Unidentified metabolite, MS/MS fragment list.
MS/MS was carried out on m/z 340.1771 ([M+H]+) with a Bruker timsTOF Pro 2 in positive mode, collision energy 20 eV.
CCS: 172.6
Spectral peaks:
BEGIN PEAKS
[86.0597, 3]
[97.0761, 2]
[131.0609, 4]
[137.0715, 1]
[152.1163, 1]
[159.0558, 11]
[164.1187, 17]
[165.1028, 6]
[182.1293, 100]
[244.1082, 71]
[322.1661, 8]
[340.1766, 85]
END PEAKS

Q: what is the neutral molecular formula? C18H21N5O2. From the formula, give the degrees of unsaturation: 11. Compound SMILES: Cc1nn(C)cc1C1OCCC1NC(=O)Cc1ccc2cn[nH]c2c1. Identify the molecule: N-[(2R,3S)-2-(1,3-dimethyl-1H-pyrazol-4-yl)oxolan-3-yl]-2-(1H-indazol-6-yl)acetamide.
